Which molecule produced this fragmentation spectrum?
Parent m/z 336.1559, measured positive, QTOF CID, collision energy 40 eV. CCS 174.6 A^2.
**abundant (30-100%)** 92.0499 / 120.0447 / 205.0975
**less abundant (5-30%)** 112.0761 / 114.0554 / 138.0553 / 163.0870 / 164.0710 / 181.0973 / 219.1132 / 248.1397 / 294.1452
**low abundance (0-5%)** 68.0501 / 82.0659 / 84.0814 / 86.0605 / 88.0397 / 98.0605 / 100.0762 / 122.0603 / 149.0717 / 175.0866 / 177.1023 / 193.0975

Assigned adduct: [M+H]+. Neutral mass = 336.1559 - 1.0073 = 335.1486 Da.
Note: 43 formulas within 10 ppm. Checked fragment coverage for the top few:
C16H21N3O5 +1.5 ppm, 100%
C10H22N7O4P +4.6 ppm, 100%
C14H18FN7O2 -5.9 ppm, 97%
C15H22N5O2P -7.4 ppm, 97%
C11H19F2N7O3 -9.3 ppm, 85%
Fragment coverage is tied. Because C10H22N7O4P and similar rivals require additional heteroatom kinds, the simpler C16H21N3O5 is chosen (+1.5 ppm; RDBE 8).
Identify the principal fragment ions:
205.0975 C11H13N2O2+, loss of C5H9NO3
181.0973 C9H13N2O2+, loss of C7H9NO3
164.0710 C9H10NO2+, loss of C7H12N2O3
138.0553 C7H8NO2+, loss of C9H14N2O3
120.0447 C7H6NO+, loss of C9H16N2O4
114.0554 C5H8NO2+, loss of C11H14N2O3
92.0499 C6H6N+, loss of C10H16N2O5
Solution: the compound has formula C16H21N3O5 and SMILES CC(=O)N(CC(=O)O)CC1CN(C(=O)c2cncc(C)c2)CCO1.
Stereo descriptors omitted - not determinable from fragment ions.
